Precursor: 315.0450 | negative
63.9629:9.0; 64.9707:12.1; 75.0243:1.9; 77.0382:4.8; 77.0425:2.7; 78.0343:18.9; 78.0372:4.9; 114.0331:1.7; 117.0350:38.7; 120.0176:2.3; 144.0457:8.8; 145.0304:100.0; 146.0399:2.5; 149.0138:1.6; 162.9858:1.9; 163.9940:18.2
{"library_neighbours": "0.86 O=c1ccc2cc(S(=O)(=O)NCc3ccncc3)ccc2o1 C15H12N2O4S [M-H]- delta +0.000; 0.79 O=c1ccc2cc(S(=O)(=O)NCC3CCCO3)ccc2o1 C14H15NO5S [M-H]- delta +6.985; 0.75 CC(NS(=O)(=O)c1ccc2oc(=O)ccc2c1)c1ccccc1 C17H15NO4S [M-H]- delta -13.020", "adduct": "[M-H]-", "candidate_formulas": "C8H18ClN4O3PS (-0.9 ppm), C15H12N2O4S (+1.6 ppm), C8H9F5N6S (-2.2 ppm), C14H14ClFO5 (+2.8 ppm), C12H16N2O4S2 (-9.1 ppm); 79 CHNOPSFCl formulas within 10 ppm", "formula": "C15H12N2O4S", "fragments": "163.9940 C8H4O2S-; 145.0304 C9H5O2-; 117.0350 C8H5O-; 78.0343 C5H4N-; 64.9707 HO2S-", "groups": "sulfonamide, benzene ring, pyridine", "smiles": "O=c1ccc2cc(S(=O)(=O)NCc3cccnc3)ccc2o1", "instrument": "Bruker timsTOF Pro 2", "collision_energy": "60 eV", "ccs": "170.9"}
